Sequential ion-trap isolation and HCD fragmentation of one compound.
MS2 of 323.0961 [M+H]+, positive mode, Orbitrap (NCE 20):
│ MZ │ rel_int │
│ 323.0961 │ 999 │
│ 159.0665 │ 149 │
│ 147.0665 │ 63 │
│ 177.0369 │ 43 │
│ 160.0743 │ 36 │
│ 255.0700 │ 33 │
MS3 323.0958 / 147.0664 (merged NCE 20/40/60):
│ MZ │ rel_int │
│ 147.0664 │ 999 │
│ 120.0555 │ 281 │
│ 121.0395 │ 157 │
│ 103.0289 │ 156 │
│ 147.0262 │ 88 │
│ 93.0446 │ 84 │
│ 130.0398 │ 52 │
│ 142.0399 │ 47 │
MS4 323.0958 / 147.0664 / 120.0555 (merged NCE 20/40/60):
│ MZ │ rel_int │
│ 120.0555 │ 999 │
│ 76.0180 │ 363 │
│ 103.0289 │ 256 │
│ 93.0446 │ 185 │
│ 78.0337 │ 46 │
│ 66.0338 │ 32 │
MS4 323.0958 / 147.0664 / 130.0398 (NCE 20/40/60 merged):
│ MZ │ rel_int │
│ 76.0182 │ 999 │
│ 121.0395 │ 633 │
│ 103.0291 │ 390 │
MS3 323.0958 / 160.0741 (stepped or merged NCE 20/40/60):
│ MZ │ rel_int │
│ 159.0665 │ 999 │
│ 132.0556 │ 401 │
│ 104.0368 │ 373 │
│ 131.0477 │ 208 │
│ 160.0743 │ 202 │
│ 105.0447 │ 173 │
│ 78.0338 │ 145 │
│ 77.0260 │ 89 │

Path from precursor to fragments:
C17H15N4OS+, minus C10H8OS gives C7H7N4+, minus CHN gives C6H6N3+
C17H15N4OS+, minus C10H8OS gives C7H7N4+, minus H3N gives C7H4N3+
C17H15N4OS+, minus C9H7OS gives C8H8N4+
So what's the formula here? C17H14N4OS. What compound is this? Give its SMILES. c1coc(C(CNc2ncnc3ncccc23)c2ccsc2)c1.
